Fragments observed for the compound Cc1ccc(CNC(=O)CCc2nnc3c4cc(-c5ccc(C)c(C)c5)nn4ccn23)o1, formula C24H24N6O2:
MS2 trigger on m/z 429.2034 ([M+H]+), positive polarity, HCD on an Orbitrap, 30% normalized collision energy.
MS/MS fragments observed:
ProductMz | 95.049 | 318.135 | 335.161
RA | 1.00 | 0.31 | 0.37
